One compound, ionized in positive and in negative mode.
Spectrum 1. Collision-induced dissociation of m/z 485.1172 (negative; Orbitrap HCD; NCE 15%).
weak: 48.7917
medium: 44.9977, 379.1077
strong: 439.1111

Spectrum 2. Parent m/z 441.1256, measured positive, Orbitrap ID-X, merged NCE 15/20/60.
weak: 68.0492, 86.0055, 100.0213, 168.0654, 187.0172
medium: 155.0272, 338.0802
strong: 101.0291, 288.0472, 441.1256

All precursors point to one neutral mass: 440.1190 from 485.1172 as [M+HCOO]-, 440.1183 from 441.1256 as [M+H]+.
Formula: C18H24N4O5S2
Fragments: from the [M+H]+ precursor, 338.0802 C14H16N3O5S+; 288.0472 C10H14N3O3S2+; 168.0654 C8H10NO3+; 101.0291 C4H7NS+; 68.0492 C4H6N+
Smiles: n1(CC)cc(C(=O)Nc2cc(OC)cc(OC)c2)c(S(=O)(=O)N2CCSCC2)n1
Name: N-(3,5-DIMETHOXYPHENYL)-1-ETHYL-3-(THIOMORPHOLINE-4-SULFONYL)-1H-PYRAZOLE-4-CARBOXAMIDE
